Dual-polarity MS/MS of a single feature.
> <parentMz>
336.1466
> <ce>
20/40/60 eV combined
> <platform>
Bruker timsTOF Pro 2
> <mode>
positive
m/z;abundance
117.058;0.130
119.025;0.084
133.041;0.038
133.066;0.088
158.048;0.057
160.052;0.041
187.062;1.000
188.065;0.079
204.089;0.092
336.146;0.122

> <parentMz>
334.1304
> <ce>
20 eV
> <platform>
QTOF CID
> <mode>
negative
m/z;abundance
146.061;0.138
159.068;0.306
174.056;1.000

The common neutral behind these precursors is 335.1393 from 336.1466 as [M+H]+; 335.1377 from 334.1304 as [M-H]-.
{"formula": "C18H17N5O2", "fragments": "from the [M+H]+ precursor, 204.089 C9H10N5O+; 187.062 C9H7N4O+; 133.066 C9H9O+; 119.025 C6H3N2O+; 117.058 C8H7N+", "smiles": "O=C(Nc1ccc(-n2cccn2)nc1)NC1c2ccccc2CC1O"}
